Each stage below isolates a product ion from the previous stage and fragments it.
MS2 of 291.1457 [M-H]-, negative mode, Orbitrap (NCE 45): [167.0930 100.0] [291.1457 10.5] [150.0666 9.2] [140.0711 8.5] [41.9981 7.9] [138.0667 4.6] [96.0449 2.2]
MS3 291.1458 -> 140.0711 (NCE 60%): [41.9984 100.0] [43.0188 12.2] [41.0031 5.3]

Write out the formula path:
C14H19N4O3- -(C7H9N3O)-> C7H10NO2-
1. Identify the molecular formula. C14H20N4O3
2. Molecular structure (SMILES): O=C(C1CC2CCC1O2)N1CCC(c2n[nH]c(=O)[nH]2)CC1
